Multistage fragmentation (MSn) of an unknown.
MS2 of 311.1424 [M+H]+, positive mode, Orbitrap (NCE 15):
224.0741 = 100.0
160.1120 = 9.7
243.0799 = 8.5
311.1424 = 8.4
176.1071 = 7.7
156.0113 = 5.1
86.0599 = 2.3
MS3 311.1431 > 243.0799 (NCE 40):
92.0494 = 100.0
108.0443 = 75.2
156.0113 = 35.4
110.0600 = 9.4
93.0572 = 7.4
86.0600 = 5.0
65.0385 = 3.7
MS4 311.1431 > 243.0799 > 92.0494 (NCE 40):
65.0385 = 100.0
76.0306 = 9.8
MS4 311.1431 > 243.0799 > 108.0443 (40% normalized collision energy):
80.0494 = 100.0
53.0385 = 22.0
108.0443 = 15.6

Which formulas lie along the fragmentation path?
C15H23N2O3S+ -(C5H8)-> C10H15N2O3S+ -(C4H9NO3S)-> C6H6N+
1. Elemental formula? C15H22N2O3S
2. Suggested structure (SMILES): O=S(=O)(c1ccc(NC2CCCC2)cc1)N1CCOCC1
